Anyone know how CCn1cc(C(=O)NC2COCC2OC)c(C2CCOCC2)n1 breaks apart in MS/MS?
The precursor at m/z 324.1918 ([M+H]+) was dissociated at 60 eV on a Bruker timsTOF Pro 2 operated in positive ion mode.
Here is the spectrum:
# MZ	height
77.0398	28
79.0554	30
80.0504	63
81.0476	32
106.0659	67
107.0609	49
109.0405	64
109.0775	39
116.0502	19
118.0533	30
119.0610	21
123.0922	19
131.0611	32
132.0688	34
133.0767	100
135.0562	59
135.0926	34
137.0715	33
161.1086	32
163.0873	30
